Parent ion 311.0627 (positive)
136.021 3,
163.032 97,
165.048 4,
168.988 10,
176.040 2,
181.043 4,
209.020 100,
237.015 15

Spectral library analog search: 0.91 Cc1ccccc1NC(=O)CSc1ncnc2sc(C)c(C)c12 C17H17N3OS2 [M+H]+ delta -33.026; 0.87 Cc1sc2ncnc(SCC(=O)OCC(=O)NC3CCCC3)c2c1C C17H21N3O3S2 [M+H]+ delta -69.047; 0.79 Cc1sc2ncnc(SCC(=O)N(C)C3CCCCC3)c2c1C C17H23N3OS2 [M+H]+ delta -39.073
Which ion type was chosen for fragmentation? [M+H]+
Neutral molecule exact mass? 310.0558
Top-ranked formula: C12H14N4O2S2
Can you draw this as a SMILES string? c1nc(SCC(=O)NC(=O)NC)c2c(C)c(C)sc2n1
So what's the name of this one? N-{[(5,6-dimethylthieno[2,3-d]pyrimidin-4-yl)sulfanyl]acetyl}-N'-methylurea
Which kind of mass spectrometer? Orbitrap ID-X
Energy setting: NCE 60%
